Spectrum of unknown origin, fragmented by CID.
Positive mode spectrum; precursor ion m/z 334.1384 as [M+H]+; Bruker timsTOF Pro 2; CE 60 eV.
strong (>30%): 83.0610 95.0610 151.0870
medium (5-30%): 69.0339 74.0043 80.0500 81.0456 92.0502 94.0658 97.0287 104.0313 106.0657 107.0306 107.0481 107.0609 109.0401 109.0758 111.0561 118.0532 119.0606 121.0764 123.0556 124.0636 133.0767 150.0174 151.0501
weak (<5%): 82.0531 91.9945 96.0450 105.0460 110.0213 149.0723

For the [M+H]+ case the neutral comes to 334.1384 - 1.0073 = 333.1311 Da.
Even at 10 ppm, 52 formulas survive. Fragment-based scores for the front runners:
C14H18F3N3O3 +3.3 ppm, 100%
C14H21F2N3O2S -3.4 ppm, 100%
C12H15N9O3 +4.0 ppm, 99%
Equal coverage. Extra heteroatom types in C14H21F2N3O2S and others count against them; C14H18F3N3O3 stands (+3.3 ppm, RDBE 6).
Candidate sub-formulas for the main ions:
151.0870 C8H11N2O+, loss of C6H8F3NO2
151.0501 C7H7N2O2+, loss of C7H12F3NO
123.0556 C6H7N2O+, loss of C8H12F3NO2
121.0764 C7H9N2+, loss of C7H10F3NO3
119.0606 C7H7N2+, loss of C7H12F3NO3
109.0758 C6H9N2+, loss of C8H10F3NO3
109.0401 C5H5N2O+, loss of C9H14F3NO2
107.0306 C4H5F2O+, loss of C10H14FN3O2
83.0610 C4H7N2+, loss of C10H12F3NO3
Explained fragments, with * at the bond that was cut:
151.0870 *C1CCOC1c1ccnn1C
123.0556 *COC(*)c1ccnn1C
109.0401 *OC(*)c1ccnn1C
83.0610 *c1ccnn1C
So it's COC1(C(F)(F)F)CN(C(=O)C2CCOC2c2ccnn2C)C1, which fits C14H18F3N3O3.
